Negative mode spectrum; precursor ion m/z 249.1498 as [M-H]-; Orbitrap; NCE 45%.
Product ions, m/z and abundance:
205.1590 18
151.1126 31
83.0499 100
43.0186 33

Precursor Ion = C15H21O3-
Formula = C15H22O3
Class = Sesquiterpenoids
Name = 2-[(2R,3S,4aR)-3-hydroxy-4a,8-dimethyl-2,3,4,5,6,7-hexahydro-1H-naphthalen-2-yl]prop-2-enoic acid
Smiles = C=C(C(=O)O)C1CC2=C(C)CCCC2(C)CC1O
Reported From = Neopallasia pectinata, Artemisia pectinata
